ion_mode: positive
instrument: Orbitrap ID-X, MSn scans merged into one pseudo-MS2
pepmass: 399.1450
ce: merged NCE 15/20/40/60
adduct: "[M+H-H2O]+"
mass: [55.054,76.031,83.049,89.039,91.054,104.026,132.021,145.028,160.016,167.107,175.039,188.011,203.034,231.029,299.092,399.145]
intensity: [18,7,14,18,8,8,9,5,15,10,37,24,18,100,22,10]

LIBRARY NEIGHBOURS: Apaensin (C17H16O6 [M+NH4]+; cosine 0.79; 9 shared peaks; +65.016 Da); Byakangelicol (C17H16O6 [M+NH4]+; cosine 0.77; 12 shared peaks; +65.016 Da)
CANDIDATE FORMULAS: C12H26Cl2F4N6O (+0.4 ppm), C18H21ClN8O2 (+1.7 ppm), C22H24O8 (+2.8 ppm), C15H25Cl2F3N6 (+3.1 ppm), C14H25F5O8 (+3.2 ppm); 90 CHNOPSFCl formulas within 5 ppm
FORMULA: C22H24O8
SMILES: CC=C(C)C(=O)OC(COc1c2occc2c(OC)c2ccc(=O)oc12)C(C)(C)O
